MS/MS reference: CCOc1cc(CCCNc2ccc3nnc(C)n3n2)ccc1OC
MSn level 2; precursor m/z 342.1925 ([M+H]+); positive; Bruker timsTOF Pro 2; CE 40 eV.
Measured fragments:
peak_list = {
    135.0668: (137, "C6H7N4+"),
    137.0825: 65,
    149.0698: 63,
    176.0935: (240, "C8H10N5+"),
    270.1354: (121, "C14H16N5O+"),
    284.1500: (171, "C15H18N5O+"),
    312.1455: (999, "C16H18N5O2+"),
    342.1925: (182, "C18H24N5O2+")
}
